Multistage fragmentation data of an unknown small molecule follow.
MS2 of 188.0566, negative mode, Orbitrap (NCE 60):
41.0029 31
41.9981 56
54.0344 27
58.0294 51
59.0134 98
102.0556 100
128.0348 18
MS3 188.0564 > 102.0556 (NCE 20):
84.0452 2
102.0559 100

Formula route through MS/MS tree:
C7H10NO5- -(C3H2O3)-> C4H8NO2-
Question: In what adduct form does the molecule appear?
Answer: [M-H]-
Question: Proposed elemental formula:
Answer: C7H11NO5
Question: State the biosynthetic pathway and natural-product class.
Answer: Amino acids and Peptides > Small peptides > Dipeptides
Question: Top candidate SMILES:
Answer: CC(=O)NC(CCC(=O)O)C(=O)O
Question: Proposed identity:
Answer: N-Acetyl-L-glutamic acid
Question: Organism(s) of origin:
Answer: Homo sapiens, Phaseolus vulgaris, Caenorhabditis elegans
